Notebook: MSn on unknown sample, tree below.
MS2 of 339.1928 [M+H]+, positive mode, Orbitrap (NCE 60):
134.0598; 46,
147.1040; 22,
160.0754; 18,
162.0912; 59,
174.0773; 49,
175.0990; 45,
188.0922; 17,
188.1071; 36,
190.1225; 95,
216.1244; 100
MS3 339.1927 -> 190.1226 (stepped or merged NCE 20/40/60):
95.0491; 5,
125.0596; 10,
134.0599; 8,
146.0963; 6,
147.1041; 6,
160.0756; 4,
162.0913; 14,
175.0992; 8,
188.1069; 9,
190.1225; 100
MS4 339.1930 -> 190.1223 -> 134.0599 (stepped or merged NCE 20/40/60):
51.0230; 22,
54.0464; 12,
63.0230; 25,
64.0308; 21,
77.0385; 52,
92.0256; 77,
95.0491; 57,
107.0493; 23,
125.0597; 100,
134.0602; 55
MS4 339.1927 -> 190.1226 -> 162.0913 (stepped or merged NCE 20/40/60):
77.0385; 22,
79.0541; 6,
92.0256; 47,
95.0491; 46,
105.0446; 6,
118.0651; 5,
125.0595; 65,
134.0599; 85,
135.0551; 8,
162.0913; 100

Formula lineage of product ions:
C18H23N6O+ -(C6H7N5)-> C12H16NO+ -(C4H8)-> C8H8NO+
C18H23N6O+ -(C6H7N5)-> C12H16NO+ -(C2H4)-> C10H12NO+
Q: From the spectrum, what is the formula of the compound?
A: C18H22N6O
Q: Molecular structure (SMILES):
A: COc1cccc(N2CCCC(Nc3ncnc4c3cnn4C)C2)c1
